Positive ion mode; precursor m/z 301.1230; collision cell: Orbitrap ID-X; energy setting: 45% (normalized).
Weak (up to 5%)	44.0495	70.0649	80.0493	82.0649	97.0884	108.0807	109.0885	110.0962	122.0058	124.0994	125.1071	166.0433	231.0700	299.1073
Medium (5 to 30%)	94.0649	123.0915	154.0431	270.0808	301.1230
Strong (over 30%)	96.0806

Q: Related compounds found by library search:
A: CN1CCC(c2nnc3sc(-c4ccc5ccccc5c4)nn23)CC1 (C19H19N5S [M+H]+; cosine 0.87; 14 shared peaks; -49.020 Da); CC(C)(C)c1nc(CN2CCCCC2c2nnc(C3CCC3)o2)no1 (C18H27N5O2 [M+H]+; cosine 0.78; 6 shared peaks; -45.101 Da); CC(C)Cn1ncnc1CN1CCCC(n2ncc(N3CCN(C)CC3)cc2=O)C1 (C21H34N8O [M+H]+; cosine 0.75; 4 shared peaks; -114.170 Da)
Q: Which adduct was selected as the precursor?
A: [M+H]+
Q: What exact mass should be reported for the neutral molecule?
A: 300.1157
Q: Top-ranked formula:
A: C14H16N6S
Q: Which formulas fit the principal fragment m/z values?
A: 270.0808 C13H12N5S+, 96.0806 C6H10N+, 70.0649 C4H8N+
Q: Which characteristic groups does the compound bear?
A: tertiary amine; pyridine; piperidine
Q: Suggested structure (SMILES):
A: n1nc(C2CCN(C)CC2)n2nc(-c3ccncc3)sc12
